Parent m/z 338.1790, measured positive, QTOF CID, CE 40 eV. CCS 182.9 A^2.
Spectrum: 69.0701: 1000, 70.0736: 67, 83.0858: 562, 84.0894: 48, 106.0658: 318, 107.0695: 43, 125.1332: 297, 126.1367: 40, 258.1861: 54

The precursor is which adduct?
[M+H]+
Monoisotopic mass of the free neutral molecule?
337.1712
Candidate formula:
C18H27NO3S
Structural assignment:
CC1CC(C(=O)Nc2ccccc2CS(C)(=O)=O)CC(C)(C)C1
